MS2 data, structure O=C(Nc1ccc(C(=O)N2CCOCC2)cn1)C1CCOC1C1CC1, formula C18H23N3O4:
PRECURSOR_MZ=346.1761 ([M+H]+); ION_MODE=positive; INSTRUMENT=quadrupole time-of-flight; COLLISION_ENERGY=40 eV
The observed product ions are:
TALL (> 30 %): 234.0876 [C11H12N3O3+]	149.0352 [C7H5N2O2+] | MEDIUM (5–30 %): 208.1085 [C10H14N3O2+]	86.0601 [C4H8NO+] | SHORT (≤ 5 %): 123.0559 [C6H7N2O+]	121.0405 [C6H5N2O+]	114.0551 [C5H8NO2+]	258.1240 [C14H16N3O2+]	139.0757 [C8H11O2+]	276.1339 [C14H18N3O3+]	106.0290 [C6H4NO+]	81.0699 [C6H9+]	260.1386 [C14H18N3O2+]	95.0857 [C7H11+]
Collision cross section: 191.6
